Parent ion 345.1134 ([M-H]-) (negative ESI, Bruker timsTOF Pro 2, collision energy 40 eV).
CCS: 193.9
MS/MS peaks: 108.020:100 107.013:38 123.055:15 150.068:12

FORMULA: C17H19ClN4O2
SMILES: CC(C)n1cc(NC(=O)c2cc(N3CCCC3=O)ccc2Cl)cn1
